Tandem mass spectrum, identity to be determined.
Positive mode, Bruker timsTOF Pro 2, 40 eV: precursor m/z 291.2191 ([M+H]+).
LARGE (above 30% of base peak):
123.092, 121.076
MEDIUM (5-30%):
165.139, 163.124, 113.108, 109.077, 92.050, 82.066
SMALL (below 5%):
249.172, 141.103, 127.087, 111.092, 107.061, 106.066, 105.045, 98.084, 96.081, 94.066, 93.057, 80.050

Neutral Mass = 290.2107
Precursor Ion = C16H27N4O+
Fragments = 123.092 C7H11N2+; 121.076 C7H9N2+; 109.077 C6H9N2+
Formula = C16H26N4O
Rdbe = 6
Groups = lactam; tertiary amine; aniline nitrogen; pyridine; piperazine
Smiles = CC1C(=O)N(C)CCN1Cc1ccc(N(C)C(C)C)nc1
